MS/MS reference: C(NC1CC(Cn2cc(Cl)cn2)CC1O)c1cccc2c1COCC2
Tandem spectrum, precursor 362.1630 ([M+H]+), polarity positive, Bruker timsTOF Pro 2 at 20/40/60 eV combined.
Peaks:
Ion m/z: 77.0400, 91.0554, 103.0552, 105.0705, 114.0924, 117.0709, 119.0865, 129.0707, 147.0814, 260.1652, 344.1533, 362.1638
int: 0.037, 0.245, 0.064, 0.044, 0.053, 0.158, 0.317, 0.070, 0.710, 0.091, 0.050, 1.000
CCS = 184.5
